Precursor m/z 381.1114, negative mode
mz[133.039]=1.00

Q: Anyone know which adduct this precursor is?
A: [M+HCOO]-
Q: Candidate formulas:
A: C17H13FN6O (-0.9 ppm), C17H21O5P (+1.6 ppm), C16H17FN2O5 (+3.1 ppm), C13H22Cl2N4O2 (+3.6 ppm), C16H26ClFS2 (-4.9 ppm); 40 CHNOPSFCl formulas within 5 ppm
Q: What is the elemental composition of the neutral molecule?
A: C17H13FN6O
Q: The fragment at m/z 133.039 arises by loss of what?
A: C13H11FNO3
Q: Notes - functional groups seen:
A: benzene ring, pyridine, pyrazole, pyrimidine, aryl fluoride
Q: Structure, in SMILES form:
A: O(c1cccnc1)c1ccc(CNc2ncnc3[nH]ncc23)cc1F
Q: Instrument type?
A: Orbitrap ID-X
Q: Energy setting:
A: NCE 60
